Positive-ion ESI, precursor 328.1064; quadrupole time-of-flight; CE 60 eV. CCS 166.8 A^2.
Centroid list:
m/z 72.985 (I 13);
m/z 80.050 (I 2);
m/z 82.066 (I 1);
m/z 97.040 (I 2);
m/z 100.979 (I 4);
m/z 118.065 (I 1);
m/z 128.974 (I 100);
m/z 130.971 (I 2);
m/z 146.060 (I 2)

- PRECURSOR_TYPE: [M+H]+
- Formula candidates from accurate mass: C14H18ClN3O4 (+1.7 ppm), C9H19Cl2N7O2 (+4.3 ppm), C11H22ClN3O4S (-8.7 ppm); 59 CHNOPSFCl formulas within 10 ppm
- Top-ranked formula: C14H18ClN3O4
- Substructures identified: amide; methoxy; urea; piperidine; furan; aryl chloride
- Suggested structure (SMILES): COCCN1C(=O)NC2CN(C(=O)c3ccc(Cl)o3)CCC21
